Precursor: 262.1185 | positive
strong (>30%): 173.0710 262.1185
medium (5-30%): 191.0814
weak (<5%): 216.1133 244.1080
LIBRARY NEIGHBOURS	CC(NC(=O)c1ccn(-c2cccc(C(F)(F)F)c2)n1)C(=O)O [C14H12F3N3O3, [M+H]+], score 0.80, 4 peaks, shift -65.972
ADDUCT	[M+H]+
FORMULA	C13H15N3O3
FRAGMENTS	173.0710 C10H9N2O+
SMILES	CC(NC(=O)CCc1nc2ccccc2[nH]1)C(=O)O
INSTRUMENT	Orbitrap ID-X
COLLISION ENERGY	20% (normalized)
